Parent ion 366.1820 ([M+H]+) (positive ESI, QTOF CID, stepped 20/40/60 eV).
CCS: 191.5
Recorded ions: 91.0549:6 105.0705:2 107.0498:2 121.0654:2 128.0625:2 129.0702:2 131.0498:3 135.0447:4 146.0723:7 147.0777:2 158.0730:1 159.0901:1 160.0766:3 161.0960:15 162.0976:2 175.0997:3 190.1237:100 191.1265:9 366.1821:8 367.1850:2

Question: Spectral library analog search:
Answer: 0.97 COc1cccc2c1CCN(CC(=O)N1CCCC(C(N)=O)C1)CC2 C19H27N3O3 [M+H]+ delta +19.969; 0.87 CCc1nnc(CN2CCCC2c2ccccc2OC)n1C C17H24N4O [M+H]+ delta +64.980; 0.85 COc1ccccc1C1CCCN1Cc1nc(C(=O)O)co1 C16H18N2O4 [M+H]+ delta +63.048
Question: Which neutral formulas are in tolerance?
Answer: C21H23N3O3 (+2.1 ppm), C18H27ClF3NO (+3.8 ppm), C21H23F4N (-5.3 ppm), C16H21F2N7O (-7.8 ppm); 55 CHNOPSFCl formulas within 10 ppm
Question: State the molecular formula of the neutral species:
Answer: C21H23N3O3
Question: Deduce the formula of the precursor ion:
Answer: C21H24N3O3+
Question: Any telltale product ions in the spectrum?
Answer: 91.0549 = benzyl/tropylium
Question: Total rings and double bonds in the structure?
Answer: 12
Question: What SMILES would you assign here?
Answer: COc1ccc(-c2nc(CN3CCc4cccc(OC)c4CC3)no2)cc1
